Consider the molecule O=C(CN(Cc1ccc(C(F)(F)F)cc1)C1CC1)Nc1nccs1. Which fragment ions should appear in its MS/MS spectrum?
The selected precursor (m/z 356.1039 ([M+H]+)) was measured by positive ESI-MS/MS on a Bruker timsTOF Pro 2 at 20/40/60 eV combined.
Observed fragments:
strong (>30%): 159.0424 256.0949
medium (5-30%): 101.0170 109.0453 141.0486 228.1002 356.1037
weak (<5%): 139.0358
Ion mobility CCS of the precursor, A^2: 175.3
